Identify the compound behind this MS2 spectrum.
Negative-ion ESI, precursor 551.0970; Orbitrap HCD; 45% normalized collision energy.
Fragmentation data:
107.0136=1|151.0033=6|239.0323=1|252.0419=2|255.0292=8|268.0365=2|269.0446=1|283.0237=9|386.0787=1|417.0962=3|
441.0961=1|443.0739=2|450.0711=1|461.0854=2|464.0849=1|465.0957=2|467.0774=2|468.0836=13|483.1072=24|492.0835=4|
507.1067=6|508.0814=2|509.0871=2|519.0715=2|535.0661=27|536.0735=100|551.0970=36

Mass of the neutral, [M-H]- basis: 551.0970 + 1.0073 = 552.1043 Da
Accurate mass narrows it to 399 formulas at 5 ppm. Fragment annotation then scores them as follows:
C17H22F5N4O9P -0.3 ppm, 94%
C22H31Cl2F4O3PS -0.4 ppm, 97%
C30H15F3N4O4 -0.5 ppm, 98%
C31H20O10 -2.5 ppm, 97%
Candidate C31H20O10 preferred (-2.5 ppm, RDBE 22); candidates such as C30H15F3N4O4 achieve the same coverage only with more heteroatom kinds.
Going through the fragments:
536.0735 C30H16O10-, loss of a methyl radical (CH3)
535.0661 C30H15O10-, loss of CH4
507.1067 C30H19O8-, loss of CO2
492.0835 C29H16O8-, loss of C2H3O2
283.0237 C15H7O6-, loss of C16H12O4
255.0292 C14H7O5-, loss of C17H12O5
151.0033 C7H3O4-, loss of C24H16O6; flavonoid A-ring RDA ion (1,3A-)
NP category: Shikimates and Phenylpropanoids; Flavonoids
Organism(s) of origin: Ochna jabotapita, Ochna integerrima
The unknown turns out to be 4'-O-Methylochnaflavone; its formula is C31H20O10 and its SMILES is COc1ccc(-c2cc(=O)c3c(O)cc(O)cc3o2)cc1Oc1ccc(-c2cc(=O)c3c(O)cc(O)cc3o2)cc1.
